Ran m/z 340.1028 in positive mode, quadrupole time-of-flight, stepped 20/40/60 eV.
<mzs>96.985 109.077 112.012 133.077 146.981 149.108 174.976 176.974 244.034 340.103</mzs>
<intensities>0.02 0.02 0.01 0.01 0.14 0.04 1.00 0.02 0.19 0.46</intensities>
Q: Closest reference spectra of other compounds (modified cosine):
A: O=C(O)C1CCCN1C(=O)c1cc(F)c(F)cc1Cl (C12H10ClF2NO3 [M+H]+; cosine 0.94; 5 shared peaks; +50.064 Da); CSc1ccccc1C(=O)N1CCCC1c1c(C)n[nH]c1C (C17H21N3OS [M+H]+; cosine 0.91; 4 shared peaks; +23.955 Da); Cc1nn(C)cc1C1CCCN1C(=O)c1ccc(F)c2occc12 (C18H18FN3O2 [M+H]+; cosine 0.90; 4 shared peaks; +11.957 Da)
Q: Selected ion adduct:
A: [M+H]+
Q: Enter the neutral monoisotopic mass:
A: 339.0950
Q: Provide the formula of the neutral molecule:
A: C16H16ClF2N3O
Q: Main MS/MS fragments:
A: 244.034 C11H9ClF2NO+; 174.976 C7H2ClF2O+; 146.981 C6H2ClF2+
Q: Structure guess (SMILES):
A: Cc1c(C2CCCN2C(=O)c2ccc(F)c(Cl)c2F)cnn1C
